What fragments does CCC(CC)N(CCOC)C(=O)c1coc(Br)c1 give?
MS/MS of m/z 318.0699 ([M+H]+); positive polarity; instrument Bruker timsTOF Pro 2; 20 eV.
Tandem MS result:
# mass/charge | abundance (%) | label
172.923 | 6 | C5H2BrO2+
215.966 | 100 | C7H7BrNO2+
247.992 | 22 | C8H11BrNO3+
286.044 | 15 | C12H17BrNO2+
318.070 | 7 | C13H21BrNO3+
CCS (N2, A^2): 162.5
